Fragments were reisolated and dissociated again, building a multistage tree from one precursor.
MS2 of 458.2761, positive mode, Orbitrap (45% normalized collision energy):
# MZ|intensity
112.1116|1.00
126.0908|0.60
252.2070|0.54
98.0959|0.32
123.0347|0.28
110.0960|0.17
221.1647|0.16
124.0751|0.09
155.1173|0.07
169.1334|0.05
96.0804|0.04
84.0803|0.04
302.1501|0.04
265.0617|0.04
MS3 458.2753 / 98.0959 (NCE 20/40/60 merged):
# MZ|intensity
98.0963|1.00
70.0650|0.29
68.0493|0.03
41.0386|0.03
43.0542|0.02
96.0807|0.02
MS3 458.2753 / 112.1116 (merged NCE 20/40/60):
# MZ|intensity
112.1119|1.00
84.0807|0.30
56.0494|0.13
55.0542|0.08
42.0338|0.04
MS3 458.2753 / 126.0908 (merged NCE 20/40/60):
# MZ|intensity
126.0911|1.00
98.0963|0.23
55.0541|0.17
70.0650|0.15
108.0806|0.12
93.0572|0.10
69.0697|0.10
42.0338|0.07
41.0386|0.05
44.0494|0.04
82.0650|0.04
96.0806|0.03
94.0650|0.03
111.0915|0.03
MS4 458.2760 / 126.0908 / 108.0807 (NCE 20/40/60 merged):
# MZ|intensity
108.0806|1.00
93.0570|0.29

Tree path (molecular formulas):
C24H36N5O4+, minus C18H24N4O4 gives C6H12N+
C24H36N5O4+, minus C17H22N4O4 gives C7H14N+
C24H36N5O4+, minus C17H24N4O3 gives C7H12NO+, minus H2O gives C7H10N+
1. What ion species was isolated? [M+H]+
2. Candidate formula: C24H35N5O4
3. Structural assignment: CCN1CCCC1CNC(=O)C1CCN(Cc2nc(-c3ccc(OC)c(OC)c3)no2)CC1
